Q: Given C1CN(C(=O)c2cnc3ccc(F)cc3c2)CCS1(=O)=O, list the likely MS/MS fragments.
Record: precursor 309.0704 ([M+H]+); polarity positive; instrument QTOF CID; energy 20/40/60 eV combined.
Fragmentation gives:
>30%: 309.071,176.051
5-30%: 174.035,148.056,147.048,146.040
<5%: 101.039
CCS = 168.0
